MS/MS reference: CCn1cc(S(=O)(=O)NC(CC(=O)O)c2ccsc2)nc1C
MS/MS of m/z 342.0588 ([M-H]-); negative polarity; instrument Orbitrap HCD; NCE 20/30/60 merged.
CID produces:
strong (>30%): 188.050 [C6H10N3O2S-] 160.018
medium (5-30%): 342.059 [C13H16N3O4S2-] 95.048 77.965 59.014 [C2H3O2-]
weak (<5%): 173.039 [C6H9N2O2S-] 124.023 [C6H6NS-] 81.045 79.981 78.973 [HNO2S-] 63.962 [O2S-]
